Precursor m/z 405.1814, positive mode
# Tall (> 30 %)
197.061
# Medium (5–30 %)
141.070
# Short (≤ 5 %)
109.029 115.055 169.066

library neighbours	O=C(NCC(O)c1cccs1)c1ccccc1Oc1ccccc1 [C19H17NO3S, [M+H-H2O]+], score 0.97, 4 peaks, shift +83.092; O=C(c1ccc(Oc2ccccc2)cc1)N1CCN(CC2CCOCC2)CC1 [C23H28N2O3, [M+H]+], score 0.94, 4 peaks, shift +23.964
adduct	[M+H]+
formula	C24H24N2O4
fragments	197.061 C13H9O2+, 141.070 C11H9+
rdbe	14
groups	amide, benzene ring, piperidine, furan
smiles	c1cccc(Oc2ccc(C(=O)N3CCC(NC(=O)c4ccoc4C)CC3)cc2)c1
instrument	Bruker timsTOF Pro 2
collision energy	40 eV
ccs	208.2
